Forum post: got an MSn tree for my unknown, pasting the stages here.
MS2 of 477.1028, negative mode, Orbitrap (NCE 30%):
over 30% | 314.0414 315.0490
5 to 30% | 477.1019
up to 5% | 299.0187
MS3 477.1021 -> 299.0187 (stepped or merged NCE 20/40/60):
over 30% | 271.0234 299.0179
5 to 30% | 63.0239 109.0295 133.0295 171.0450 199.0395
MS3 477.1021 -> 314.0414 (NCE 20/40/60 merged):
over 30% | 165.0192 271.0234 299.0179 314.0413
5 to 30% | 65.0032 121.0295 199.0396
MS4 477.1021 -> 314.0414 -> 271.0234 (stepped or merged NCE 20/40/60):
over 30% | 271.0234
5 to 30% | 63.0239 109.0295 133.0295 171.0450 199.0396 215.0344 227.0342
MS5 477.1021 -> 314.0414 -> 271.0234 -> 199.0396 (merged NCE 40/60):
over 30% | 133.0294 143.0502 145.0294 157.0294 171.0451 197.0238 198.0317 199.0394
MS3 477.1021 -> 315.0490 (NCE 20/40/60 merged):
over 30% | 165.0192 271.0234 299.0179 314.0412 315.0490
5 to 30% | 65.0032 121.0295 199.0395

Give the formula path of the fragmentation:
C22H21O12- -(C7H14O5)-> C15H7O7-
C22H21O12- -(C6H11O5)-> C16H10O7- -(C2H3O)-> C14H7O6-
C22H21O12- -(C6H10O5)-> C16H11O7-
ADDUCT: [M-H]-
FORMULA: C22H22O12
CLASS: Flavonoids / Flavonoid glycosides
SMILES: COc1cc(O)c2c(=O)c(OC3OC(CO)C(O)C(O)C3O)c(-c3ccc(O)c(O)c3)oc2c1
NAME: Rhamnetin 3-O-
